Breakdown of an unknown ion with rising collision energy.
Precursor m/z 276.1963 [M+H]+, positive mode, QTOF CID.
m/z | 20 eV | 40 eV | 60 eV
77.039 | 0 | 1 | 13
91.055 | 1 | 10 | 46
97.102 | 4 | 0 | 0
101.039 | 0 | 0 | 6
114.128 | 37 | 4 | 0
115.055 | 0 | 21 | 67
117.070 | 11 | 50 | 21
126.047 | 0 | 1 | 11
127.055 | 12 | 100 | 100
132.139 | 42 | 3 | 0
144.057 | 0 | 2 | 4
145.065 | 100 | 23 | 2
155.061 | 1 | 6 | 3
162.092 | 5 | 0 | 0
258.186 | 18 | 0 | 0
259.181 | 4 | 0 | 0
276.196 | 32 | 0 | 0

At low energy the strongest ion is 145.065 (C10H9O+), but at high energy 127.055 (C10H7+) outgrows it.
1. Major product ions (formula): 258.186 C17H24NO+, 145.065 C10H9O+, 132.139 C7H18NO+, 127.055 C10H7+, 126.047 C10H6+, 117.070 C9H9+, 115.055 C9H7+, 114.128 C7H16N+
2. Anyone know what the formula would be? C17H25NO2
3. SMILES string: CCC(CC)(CO)CNC(=O)C1CC1c1ccccc1
